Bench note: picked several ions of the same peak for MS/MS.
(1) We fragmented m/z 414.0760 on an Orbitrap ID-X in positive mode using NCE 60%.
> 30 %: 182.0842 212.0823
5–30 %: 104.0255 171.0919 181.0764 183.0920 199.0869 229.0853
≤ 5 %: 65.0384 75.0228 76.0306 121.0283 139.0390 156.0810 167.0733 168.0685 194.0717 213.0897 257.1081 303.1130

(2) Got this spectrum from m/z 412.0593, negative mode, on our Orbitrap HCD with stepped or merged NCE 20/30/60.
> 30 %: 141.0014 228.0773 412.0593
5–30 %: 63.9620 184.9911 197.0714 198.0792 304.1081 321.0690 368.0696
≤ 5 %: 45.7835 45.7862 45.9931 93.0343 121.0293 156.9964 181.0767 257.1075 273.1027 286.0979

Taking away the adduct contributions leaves 413.0687 from 414.0760 as [M+H]+; 413.0666 from 412.0593 as [M-H]-.
Identify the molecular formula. C19H15N3O6S
Top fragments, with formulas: from the [M+H]+ precursor, 212.0823 C12H10N3O+, 199.0869 C12H11N2O+, 183.0920 C12H11N2+, 181.0764 C12H9N2+, 171.0919 C11H11N2+
What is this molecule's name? Alofanib
Compound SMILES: Cc1cc([N+](=O)[O-])c(NS(=O)(=O)c2cccc(C(=O)O)c2)cc1-c1cccnc1
